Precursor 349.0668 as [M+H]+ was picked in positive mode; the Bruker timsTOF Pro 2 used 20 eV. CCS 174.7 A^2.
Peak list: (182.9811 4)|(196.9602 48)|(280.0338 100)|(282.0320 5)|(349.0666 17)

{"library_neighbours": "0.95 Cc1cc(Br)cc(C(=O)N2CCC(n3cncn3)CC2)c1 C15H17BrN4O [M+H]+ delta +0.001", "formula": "C15H17BrN4O", "precursor_ion": "C15H18BrN4O+", "smiles": "Cc1cc(Br)cc(C(=O)N2CCC(n3ccnn3)CC2)c1"}
